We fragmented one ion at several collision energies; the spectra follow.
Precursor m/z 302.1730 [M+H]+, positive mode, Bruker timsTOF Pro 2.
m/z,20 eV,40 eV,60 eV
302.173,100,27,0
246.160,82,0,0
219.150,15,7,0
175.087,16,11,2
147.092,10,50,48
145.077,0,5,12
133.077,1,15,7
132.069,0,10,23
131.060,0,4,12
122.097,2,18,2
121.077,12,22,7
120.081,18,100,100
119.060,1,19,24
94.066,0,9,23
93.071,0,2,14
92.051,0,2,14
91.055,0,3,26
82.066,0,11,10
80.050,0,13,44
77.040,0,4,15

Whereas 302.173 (C14H20N7O+) is the most intense fragment under gentle conditions, 120.081 (C8H10N+) prevails under harsh ones.
MolecularFormula: C14H19N7O. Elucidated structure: O=C(NCC1CC1)C1CCCN(c2ccc3nnnn3n2)C1.
